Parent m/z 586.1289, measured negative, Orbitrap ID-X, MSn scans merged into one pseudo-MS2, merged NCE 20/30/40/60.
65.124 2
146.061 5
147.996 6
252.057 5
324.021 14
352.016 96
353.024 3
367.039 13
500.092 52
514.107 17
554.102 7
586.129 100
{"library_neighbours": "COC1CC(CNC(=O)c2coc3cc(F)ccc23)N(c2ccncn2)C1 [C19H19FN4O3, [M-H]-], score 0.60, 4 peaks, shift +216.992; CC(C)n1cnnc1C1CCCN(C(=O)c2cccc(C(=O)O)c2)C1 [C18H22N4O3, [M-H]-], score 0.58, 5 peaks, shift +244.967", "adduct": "[M-H]-", "formula": "C32H27Cl2N3O4", "rdbe": "20", "smiles": "COc1ccc2cc(-c3cc(-c4cc(Cl)cc(Cl)c4)nn3C(C)c3ccc(C(=O)NCCC(=O)O)cc3)ccc2c1"}
